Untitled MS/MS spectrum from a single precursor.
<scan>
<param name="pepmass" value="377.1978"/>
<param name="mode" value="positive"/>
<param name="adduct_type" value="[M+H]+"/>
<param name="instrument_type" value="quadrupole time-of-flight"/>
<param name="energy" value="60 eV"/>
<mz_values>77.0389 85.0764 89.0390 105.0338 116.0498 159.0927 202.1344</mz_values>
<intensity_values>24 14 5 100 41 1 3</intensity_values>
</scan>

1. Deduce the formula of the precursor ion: C22H25N4O2+
2. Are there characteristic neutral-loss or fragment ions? 105.0338 = benzoyl; 77.0389 = phenyl
3. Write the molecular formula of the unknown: C22H24N4O2
4. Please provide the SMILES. CC(NC(=O)c1ccccc1)C(=O)N1CCN(Cc2ccc(C#N)cc2)CC1
